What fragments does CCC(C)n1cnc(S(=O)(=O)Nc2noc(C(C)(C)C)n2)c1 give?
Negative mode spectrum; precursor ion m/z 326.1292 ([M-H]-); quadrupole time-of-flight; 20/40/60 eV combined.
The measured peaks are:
BIG PEAKS: [187.0546; 326.1299; 123.0930; 227.0612]
MID-SIZE PEAKS: [139.0744]
SMALL PEAKS: [63.9630; 113.9888]
CCS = 184.1
